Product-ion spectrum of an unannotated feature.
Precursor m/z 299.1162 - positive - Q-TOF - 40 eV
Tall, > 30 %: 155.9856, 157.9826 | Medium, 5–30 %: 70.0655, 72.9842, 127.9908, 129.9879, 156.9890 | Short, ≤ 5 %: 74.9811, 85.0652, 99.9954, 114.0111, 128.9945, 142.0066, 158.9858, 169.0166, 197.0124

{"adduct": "[M+H]+", "formula": "C14H19ClN2O3", "smiles": "COCC1CCN1C(=O)c1cnc(OC(C)C)c(Cl)c1"}
